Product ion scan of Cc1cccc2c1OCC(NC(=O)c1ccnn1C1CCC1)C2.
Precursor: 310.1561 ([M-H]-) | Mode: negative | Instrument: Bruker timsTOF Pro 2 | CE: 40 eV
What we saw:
strong (>30%): 190.098 133.066 94.067 67.031
medium (5-30%): 145.066 121.076 107.050 66.035
CCS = 181.7
